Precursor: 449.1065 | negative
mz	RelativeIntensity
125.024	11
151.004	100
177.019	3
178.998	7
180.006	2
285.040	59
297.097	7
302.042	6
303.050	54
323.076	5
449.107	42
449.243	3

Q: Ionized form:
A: [M-H]-
Q: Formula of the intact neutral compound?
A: C21H22O11
Q: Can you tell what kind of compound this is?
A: Phenylpropanoids and polyketides > Flavonoids > Flavonoid glycosides
Q: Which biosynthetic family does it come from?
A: Shikimates and Phenylpropanoids > Flavonoids
Q: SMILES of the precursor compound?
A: CC1OC(OC2C(=O)c3c(O)cc(O)cc3OC2c2ccc(O)c(O)c2)C(O)C(O)C1O
Q: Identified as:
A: Astilbin
Q: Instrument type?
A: Orbitrap ID-X
Q: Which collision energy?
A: NCE 20%
